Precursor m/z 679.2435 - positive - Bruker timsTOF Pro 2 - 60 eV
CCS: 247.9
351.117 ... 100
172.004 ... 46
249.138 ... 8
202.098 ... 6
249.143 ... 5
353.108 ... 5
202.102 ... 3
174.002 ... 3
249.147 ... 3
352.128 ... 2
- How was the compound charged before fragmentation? [2M+Na]+
- What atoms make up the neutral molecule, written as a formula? C15H21FN2O3S
